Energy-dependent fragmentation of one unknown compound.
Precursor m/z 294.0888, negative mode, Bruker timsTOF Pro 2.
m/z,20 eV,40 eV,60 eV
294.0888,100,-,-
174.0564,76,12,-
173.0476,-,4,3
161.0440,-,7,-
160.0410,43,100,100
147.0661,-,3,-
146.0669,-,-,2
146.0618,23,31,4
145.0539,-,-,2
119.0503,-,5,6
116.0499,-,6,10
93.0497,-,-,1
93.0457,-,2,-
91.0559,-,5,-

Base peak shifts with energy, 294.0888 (C16H12N3O3-) first, then 160.0410 (C9H6NO2-) at the top of the ramp.
- State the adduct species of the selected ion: [M-H]-
- Assigned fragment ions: 174.0564 C10H8NO2-; 160.0410 C9H6NO2-; 146.0618 C9H8NO-
- What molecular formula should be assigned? C16H13N3O3
- SMILES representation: Cc1ccc2c(c1)C(=O)N(CC(=O)Nc1cccnc1)C2=O
